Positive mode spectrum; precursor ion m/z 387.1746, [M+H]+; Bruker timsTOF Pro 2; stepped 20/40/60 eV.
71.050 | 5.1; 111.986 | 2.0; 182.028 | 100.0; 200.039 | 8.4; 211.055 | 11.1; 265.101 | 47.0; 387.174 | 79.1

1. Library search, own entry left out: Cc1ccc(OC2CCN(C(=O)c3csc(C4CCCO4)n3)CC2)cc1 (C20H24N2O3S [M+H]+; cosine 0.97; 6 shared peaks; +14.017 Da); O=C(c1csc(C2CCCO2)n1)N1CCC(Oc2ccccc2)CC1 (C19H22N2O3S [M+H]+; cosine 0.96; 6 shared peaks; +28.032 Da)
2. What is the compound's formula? C21H26N2O3S
3. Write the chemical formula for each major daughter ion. 182.028 C8H8NO2S+; 71.050 C4H7O+
4. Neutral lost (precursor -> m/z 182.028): C13H19NO
5. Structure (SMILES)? Cc1ccc(OC2CCN(C(=O)c3csc(C4CCCO4)n3)CC2)cc1C
